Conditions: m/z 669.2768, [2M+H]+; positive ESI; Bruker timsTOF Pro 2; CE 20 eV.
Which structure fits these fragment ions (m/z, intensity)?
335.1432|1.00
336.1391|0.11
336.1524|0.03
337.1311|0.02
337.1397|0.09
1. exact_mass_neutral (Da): 334.1351
2. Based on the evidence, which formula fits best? C17H22N2O3S
